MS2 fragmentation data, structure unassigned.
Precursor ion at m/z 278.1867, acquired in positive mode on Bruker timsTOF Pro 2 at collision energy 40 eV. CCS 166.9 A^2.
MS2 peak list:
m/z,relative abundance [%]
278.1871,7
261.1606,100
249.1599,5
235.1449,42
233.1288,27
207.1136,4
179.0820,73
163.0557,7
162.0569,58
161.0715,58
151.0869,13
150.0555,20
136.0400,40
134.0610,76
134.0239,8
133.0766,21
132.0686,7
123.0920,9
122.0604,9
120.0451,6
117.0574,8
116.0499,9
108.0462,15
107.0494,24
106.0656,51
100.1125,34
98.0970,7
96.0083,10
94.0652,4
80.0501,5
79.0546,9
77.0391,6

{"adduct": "[M+H]+", "precursor_ion": "C15H24N3O2+", "fragments": "261.1606 C15H21N2O2+, 179.0820 C9H11N2O2+, 162.0569 C9H8NO2+, 161.0715 C9H9N2O+, 134.0610 C8H8NO+", "formula": "C15H23N3O2", "rdbe": "6", "name": "4-[4-(3,3-dimethylpyrrolidine-1-carbonyl)-1,3-oxazol-5-yl]piperidine", "smiles": "CC1(C)CCN(C(=O)c2ncoc2C2CCNCC2)C1"}
